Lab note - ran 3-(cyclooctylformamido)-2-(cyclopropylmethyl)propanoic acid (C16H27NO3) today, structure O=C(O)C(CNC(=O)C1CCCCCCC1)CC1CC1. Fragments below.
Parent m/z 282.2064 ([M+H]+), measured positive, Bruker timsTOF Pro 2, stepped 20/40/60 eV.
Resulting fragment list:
mass: 69.0708 79.0550 81.0707 97.0656 111.1175 126.0921 139.1127 144.1026 156.1389 264.1966 282.2074
intensity: 416 84 107 69 1000 653 98 668 119 582 84
ion: [C5H9+] [C6H7+] [C6H9+] [C6H9O+] [C8H15+] [C7H12NO+] [C9H15O+] [C7H14NO2+] [C9H18NO+] [C16H26NO2+] [C16H28NO3+]
CCS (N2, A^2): 172.6
